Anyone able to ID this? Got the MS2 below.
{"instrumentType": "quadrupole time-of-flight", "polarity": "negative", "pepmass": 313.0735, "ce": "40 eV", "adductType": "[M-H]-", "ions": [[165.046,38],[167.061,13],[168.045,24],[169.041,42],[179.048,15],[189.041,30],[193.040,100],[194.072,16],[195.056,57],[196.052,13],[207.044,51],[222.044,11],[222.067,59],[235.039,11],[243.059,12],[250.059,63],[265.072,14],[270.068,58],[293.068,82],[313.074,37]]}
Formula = C15H11FN4O3
Smiles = Cn1c(=O)[nH]c(=O)c2nc(C=Cc3ccccc3F)c(O)nc21
Name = 6-[2-(2-fluorophenyl)ethenyl]-7-hydroxy-1-methyl-1,2,3,4-tetrahydropteridine-2,4-dione
